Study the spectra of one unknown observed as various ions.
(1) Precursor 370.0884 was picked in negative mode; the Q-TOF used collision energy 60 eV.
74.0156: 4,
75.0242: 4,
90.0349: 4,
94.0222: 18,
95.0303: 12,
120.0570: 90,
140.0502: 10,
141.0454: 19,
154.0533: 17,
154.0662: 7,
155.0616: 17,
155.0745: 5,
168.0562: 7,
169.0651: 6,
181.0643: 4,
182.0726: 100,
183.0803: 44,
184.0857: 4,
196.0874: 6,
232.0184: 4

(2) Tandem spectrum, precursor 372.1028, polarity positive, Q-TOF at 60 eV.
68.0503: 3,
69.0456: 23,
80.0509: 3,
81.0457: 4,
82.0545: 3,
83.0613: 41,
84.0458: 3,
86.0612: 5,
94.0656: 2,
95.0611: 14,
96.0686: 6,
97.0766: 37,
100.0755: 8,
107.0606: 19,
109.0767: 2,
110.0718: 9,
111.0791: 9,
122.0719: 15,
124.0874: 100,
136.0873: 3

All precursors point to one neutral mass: 371.0957 from 370.0884 as [M-H]-; 371.0955 from 372.1028 as [M+H]+.
{"formula": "C15H18FN3O5S", "fragments": "from the [M-H]- precursor, 120.0570 C6H6N3-, 95.0303 C6H4F-, 94.0222 C6H3F-, 90.0349 C6H4N-, 75.0242 C6H3-", "smiles": "COCCn1nc(C)c(NS(=O)(=O)c2ccc(C(=O)O)cc2F)c1C", "name": "3-fluoro-4-{[1-(2-methoxyethyl)-3,5-dimethyl-1H-pyrazol-4-yl]sulfamoyl}benzoic acid"}
